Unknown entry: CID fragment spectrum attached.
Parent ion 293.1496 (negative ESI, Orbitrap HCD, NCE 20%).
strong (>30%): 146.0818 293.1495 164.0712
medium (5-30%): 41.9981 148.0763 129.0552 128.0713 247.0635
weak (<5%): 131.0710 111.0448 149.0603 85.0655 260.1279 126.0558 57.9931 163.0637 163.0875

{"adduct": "[M-H]-", "diagnostic_ions": "41.9981 = cyanate", "formula": "C15H22N2O4", "rdbe": "6", "smiles": "Cc1cc(C)cc(C(=O)NOCCCCCC(=O)NO)c1"}
